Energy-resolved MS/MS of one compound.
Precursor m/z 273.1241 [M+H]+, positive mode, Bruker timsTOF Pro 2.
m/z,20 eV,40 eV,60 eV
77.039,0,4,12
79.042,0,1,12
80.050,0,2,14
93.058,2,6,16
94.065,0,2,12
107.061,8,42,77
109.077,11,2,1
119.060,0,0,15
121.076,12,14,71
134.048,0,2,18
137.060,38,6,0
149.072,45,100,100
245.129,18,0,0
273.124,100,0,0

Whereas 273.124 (C15H17N2O3+) is the most intense fragment under gentle conditions, 149.072 (C8H9N2O+) prevails under harsh ones.
Write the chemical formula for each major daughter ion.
245.129 C14H17N2O2+, 149.072 C8H9N2O+, 137.060 C8H9O2+, 134.048 C7H6N2O+, 121.076 C7H9N2+, 119.060 C7H7N2+, 109.077 C6H9N2+, 107.061 C6H7N2+
Empirical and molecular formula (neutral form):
C15H16N2O3
Enter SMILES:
COc1cccc(OCC(=O)N(C)c2cccnc2)c1
